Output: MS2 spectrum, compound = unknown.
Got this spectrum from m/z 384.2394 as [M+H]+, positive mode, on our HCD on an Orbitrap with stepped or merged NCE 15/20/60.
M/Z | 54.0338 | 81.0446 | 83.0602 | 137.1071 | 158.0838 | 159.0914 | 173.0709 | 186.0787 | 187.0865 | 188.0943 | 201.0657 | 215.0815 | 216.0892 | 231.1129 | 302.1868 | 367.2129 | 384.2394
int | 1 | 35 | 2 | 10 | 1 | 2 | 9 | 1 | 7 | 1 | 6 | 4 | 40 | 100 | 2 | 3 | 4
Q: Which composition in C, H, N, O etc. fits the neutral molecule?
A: C21H29N5O2
Q: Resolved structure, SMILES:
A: COc1cc(OC)cc(C(NCc2cnn(C(C)(C)C)c2)c2nccn2C)c1
